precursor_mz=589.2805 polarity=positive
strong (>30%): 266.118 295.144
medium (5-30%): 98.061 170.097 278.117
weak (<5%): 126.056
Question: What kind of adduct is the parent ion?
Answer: [2M+H]+
Question: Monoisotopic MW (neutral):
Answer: 294.1368
Question: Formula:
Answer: C18H18N2O2
Question: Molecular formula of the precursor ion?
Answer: C36H37N4O4+
Question: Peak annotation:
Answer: 295.144 C18H19N2O2+, 266.118 C17H16NO2+, 170.097 C12H12N+
Question: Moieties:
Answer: amide; lactam; benzene ring
Question: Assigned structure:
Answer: O=C1CCC(C(=O)Nc2ccccc2-c2ccccc2)CN1
Question: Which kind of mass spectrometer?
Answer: Bruker timsTOF Pro 2
Question: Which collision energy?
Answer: 40 eV
Question: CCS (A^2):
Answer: 231.7
